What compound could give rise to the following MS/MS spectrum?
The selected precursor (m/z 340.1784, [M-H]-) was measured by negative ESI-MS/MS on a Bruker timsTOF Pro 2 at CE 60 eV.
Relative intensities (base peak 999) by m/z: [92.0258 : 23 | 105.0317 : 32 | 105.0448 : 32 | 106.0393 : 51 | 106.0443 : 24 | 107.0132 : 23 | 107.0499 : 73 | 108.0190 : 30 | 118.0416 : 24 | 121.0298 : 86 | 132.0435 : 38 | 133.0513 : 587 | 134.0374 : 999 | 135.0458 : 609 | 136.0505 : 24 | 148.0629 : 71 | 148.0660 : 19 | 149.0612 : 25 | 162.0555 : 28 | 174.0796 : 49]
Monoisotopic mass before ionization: 341.1852
Base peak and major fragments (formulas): 174.0796 C8H8N5-; 148.0629 C6H6N5-; 135.0458 C8H7O2-; 133.0513 C6H5N4-; 121.0298 C7H5O2-; 107.0499 C7H7O-
m/z 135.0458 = C8H7O2-
Provide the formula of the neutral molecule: C18H23N5O2
Connectivity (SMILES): CCOc1cc(CCCNc2ccc3nnc(C)n3n2)ccc1OC
What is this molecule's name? N-[3-(3-ethoxy-4-methoxyphenyl)propyl]-3-methyl-[1,2,4]triazolo[4,3-b]pyridazin-6-amine
